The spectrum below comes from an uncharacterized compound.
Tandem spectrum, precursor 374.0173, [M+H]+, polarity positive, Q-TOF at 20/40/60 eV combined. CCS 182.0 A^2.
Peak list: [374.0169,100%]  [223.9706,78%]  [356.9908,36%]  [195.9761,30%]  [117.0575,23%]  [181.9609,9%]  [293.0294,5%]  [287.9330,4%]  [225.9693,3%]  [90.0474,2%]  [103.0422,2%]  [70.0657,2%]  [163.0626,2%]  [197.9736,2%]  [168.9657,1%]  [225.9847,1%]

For [M+H]+ the neutral molecule weighs 374.0173 - 1.0073 = 373.0100.
Allowing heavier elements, C13H16BrN3O3S fits at +1.2 ppm (RDBE 7).
So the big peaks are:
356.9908 C13H14BrN2O3S+, loss of ammonia (H3N)
223.9706 C9H7BrNO+, loss of C4H10N2O2S
195.9761 C8H7BrN+, loss of C5H10N2O3S
181.9609 C7H5BrN+, loss of C6H12N2O3S
117.0575 C8H7N+, loss of C5H10BrN2O3S
Observed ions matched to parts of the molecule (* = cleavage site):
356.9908 *C1CCN(S(=O)(=O)c2cc3c(cc2Br)CCC(=O)N3)C1
223.9706 *c1cc2c(cc1Br)CCC(=O)N2
What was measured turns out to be O=C1CCc2cc(Br)c(S(=O)(=O)N3CCC(N)C3)cc2N1, i.e. C13H16BrN3O3S.
